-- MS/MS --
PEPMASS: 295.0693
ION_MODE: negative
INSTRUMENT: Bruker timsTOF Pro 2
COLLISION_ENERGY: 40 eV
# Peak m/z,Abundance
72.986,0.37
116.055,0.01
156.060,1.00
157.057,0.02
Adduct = [M-H]-
Candidate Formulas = C12H16N4OS2 (+0.1 ppm), C14H11F3N2O2 (-2.3 ppm), C11H12N4O6 (+3.0 ppm); 52 CHNOPSFCl formulas within 10 ppm
Formula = C12H16N4OS2
Groups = urea, thiophene
Smiles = c1(NC(=O)NCc2cccs2)nnc(C(C)(C)C)s1
